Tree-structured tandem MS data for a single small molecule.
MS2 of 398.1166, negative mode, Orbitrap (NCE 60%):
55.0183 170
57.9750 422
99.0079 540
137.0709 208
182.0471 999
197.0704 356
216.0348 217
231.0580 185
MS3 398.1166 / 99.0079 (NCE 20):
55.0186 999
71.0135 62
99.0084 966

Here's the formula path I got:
C20H20N3O4S-, minus C16H17N3OS gives C4H3O3-
ADDUCT: [M-H]-
FORMULA: C20H21N3O4S
SMILES: CC1(C)OC(=O)CC1C(=O)Nc1nc(-c2c(C)[nH]c3ccc(OC)cc23)cs1
